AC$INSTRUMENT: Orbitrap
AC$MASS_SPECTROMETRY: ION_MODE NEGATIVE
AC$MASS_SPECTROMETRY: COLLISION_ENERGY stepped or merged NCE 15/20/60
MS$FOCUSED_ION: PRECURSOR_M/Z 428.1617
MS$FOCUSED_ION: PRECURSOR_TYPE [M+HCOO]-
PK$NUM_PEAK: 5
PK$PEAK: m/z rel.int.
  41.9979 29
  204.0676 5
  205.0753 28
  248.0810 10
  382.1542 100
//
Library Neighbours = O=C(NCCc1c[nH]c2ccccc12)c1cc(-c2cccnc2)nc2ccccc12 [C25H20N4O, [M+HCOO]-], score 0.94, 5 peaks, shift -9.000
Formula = C24H21N3O2
Fragments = 41.9979 CNO-
Diagnostic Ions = 41.9979 = cyanate
Smiles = O=C(NC(CO)Cc1ccccc1)c1cc(-c2ccncc2)nc2ccccc12
